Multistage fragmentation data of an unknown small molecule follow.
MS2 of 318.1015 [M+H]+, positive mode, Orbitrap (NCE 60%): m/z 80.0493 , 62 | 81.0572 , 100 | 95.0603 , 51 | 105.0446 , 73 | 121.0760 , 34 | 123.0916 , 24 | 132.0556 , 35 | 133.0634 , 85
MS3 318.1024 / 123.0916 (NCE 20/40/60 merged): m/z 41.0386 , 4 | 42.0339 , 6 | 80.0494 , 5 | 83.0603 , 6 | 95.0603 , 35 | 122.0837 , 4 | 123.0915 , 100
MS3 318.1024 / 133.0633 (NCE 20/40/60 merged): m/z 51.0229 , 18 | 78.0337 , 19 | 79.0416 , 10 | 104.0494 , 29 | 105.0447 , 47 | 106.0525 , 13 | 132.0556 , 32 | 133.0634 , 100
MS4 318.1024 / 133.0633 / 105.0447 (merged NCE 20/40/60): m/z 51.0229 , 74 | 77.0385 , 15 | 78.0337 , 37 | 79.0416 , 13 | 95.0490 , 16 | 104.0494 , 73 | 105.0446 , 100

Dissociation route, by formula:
C14H16N5O2S+, minus C7H5N3O2S gives C7H11N2+
C14H16N5O2S+, minus C7H9N2O2S gives C7H7N3+, minus CH2N gives C6H5N2+
Based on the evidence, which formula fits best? C14H15N5O2S. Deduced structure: Cn1nc(C2CC2)cc1S(=O)(=O)Nc1cccc2[nH]ncc12.
